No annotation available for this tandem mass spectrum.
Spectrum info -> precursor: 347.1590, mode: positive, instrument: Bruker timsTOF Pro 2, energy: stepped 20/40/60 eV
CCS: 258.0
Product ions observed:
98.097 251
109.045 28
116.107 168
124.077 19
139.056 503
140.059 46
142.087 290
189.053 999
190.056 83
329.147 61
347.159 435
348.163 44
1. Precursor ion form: [M+H]+
2. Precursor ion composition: C16H22F3N2O3+
3. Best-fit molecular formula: C16H21F3N2O3
4. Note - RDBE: 6
5. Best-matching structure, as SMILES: COc1ccc(C(NC(=O)N2CCC(C(C)O)C2)C(F)(F)F)cc1
